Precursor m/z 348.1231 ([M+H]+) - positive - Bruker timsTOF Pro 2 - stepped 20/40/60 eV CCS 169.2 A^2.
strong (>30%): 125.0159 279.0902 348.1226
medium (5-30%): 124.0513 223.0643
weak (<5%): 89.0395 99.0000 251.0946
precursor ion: C16H19ClN5O2+
formula: C16H18ClN5O2
smiles: O=C(CCn1cncn1)N1CCN(Cc2ccc(Cl)cc2)C(=O)C1
name: 1-[(4-chlorophenyl)methyl]-4-[3-(1H-1,2,4-triazol-1-yl)propanoyl]piperazin-2-one
